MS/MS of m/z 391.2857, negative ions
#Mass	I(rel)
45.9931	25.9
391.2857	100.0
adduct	[M-H]-
candidate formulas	C24H40O4 (+0.8 ppm), C21H41FO5 (-2.1 ppm), C25H36N4 (-2.6 ppm), C17H37FN6O3 (+4.7 ppm); 11 CHNOPSFCl formulas within 5 ppm
formula	C24H40O4
instrument	Orbitrap ID-X
collision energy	NCE 60
